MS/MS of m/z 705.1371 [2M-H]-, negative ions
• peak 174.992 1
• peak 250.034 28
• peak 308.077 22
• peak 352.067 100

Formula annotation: C16H16FNO5S
Identify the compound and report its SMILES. c1cccc(N(CC(C)O)S(=O)(=O)c2ccc(F)c(C(=O)O)c2)c1
Which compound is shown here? 2-fluoro-5-[(2-hydroxypropyl)(phenyl)sulfamoyl]benzoic acid
MS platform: Bruker timsTOF Pro 2
Energy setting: 20 eV
Collision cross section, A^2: 243.4
